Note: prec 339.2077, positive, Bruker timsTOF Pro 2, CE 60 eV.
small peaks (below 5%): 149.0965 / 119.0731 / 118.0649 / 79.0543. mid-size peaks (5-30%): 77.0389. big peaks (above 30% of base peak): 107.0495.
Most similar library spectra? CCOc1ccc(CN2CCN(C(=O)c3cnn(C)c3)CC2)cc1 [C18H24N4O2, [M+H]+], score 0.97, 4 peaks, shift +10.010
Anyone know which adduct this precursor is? [M+H]+
Which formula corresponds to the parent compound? C21H26N2O2
Formula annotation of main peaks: 107.0495 C7H7O+, 77.0389 C6H5+
Anything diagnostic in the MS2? 107.0495 = hydroxybenzyl, 77.0389 = phenyl
Elucidated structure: Cc1ccc(C(=O)NC2CC2)cc1NCc1ccc(OCCC)cc1
Best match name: N-cyclopropyl-4-methyl-3-{[(4-propoxyphenyl)methyl]amino}benzamide
